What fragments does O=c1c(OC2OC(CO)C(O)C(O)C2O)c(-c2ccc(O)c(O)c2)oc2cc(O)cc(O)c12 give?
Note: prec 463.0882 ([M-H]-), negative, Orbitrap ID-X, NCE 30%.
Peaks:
SMALL (<5%)	151.0034, 178.9982
MEDIUM (5-30%)	463.0861
LARGE (>30%)	300.0257, 301.0336
